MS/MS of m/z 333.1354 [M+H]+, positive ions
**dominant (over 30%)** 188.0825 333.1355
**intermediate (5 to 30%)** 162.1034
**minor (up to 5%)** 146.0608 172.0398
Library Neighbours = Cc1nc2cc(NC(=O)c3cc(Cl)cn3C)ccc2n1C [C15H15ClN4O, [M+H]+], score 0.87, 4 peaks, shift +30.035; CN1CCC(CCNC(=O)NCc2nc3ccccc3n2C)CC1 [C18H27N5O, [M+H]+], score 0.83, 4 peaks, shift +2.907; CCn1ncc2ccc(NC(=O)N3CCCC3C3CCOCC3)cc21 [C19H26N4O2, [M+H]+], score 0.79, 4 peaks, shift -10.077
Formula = C19H16N4O2
Groups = ester, benzene ring, pyridine, pyrazole, pyrimidine
Smiles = O(C(=O)c1c(C)nn2c(C)cc(C)nc12)c1ccc2ccncc2c1
Instrument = Bruker timsTOF Pro 2
Collision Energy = 20 eV
Ccs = 186.4
